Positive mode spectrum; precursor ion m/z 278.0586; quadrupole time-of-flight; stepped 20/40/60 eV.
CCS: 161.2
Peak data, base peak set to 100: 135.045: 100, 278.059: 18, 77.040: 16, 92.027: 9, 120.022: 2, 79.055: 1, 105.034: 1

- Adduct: [M+H]+
- Identify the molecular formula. C14H12ClNO3
- SMILES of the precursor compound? COc1ccccc1C(=O)Nc1ccc(O)c(Cl)c1
